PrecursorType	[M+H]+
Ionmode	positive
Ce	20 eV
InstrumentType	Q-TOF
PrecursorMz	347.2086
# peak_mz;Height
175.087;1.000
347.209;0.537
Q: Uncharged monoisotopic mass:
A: 346.2005
Q: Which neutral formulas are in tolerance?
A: C16H31N2O4P (-2.4 ppm), C18H26N4O3 (+2.4 ppm), C13H26F4N4O2 (+6.2 ppm), C13H24F2N8O (-8.1 ppm); 26 CHNOPSFCl formulas within 10 ppm
Q: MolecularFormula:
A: C18H26N4O3
Q: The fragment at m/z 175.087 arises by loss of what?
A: C8H16N2O2
Q: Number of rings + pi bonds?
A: 8
Q: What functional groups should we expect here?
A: amide, carbamate, pyridine, piperidine, pyrrolidine
Q: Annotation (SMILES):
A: C(=O)(OCC)N1CCC(NC(=O)c2cccnc2N2CCCC2)CC1
